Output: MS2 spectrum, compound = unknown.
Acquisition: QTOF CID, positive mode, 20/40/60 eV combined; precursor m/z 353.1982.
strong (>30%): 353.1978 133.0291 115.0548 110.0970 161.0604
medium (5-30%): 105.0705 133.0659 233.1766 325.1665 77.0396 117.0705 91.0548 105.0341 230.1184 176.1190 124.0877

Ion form [M+H]+; neutral M computed as 353.1982 - 1.0073 = 352.1909.
Elemental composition C20H24N4O2 (+2.8 ppm, RDBE 11), picked from 39 formulas within 10 ppm.
Taking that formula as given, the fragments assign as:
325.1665 C18H21N4O2+, loss of ethylene (C2H4)
161.0604 C10H9O2+, loss of C10H16N4
133.0659 C9H9O+, loss of C11H16N4O
133.0291 C8H5O2+, loss of C12H20N4
115.0548 C9H7+, loss of C11H18N4O2
105.0705 C8H9+, loss of C12H16N4O2
77.0396 C6H5+, loss of C14H20N4O2; phenyl
Substructures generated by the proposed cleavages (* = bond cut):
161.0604 *C(=O)c1ccccc1OC1CC1
133.0659 *c1ccccc1OC1CC1
77.0396 *c1ccccc1*
The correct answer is 1-(2-cyclopropoxybenzoyl)-N-methyl-N-[(pyrimidin-2-yl)methyl]pyrrolidin-3-amine, C20H24N4O2, SMILES CN(Cc1ncccn1)C1CCN(C(=O)c2ccccc2OC2CC2)C1.
